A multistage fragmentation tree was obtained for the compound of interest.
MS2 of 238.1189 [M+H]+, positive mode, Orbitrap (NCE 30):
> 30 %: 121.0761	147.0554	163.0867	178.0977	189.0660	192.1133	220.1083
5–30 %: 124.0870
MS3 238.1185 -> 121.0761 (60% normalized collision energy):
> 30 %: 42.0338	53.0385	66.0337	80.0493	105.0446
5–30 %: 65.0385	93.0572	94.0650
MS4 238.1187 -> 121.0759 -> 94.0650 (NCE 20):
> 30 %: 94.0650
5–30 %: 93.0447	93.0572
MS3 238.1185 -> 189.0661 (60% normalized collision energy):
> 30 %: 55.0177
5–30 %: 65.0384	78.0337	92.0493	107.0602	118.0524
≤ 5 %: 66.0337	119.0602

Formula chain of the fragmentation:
C11H16N3O3+ -(C4H7NO3)-> C7H9N2+ -(CHN)-> C6H8N+
C11H16N3O3+ -(CH7NO)-> C10H9N2O2+
Which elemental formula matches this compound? C11H15N3O3. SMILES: CN1C(=O)CCC(C(=O)O)C1c1cnn(C)c1. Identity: 1-methyl-2-(1-methyl-1H-pyrazol-4-yl)-6-oxopiperidine-3-carboxylic acid.
